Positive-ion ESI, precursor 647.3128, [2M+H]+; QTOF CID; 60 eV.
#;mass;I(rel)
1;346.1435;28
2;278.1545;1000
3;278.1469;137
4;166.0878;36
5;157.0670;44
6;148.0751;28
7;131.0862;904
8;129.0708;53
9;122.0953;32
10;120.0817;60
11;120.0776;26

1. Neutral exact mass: 323.1521
2. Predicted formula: C20H21NO3
3. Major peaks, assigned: 278.1545 C19H20NO+, 157.0670 C11H9O+, 131.0862 C10H11+, 129.0708 C10H9+, 120.0817 C8H10N+
4. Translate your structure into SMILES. CC(C(=O)O)c1cccc(NC(=O)Cc2ccc3c(c2)CCC3)c1
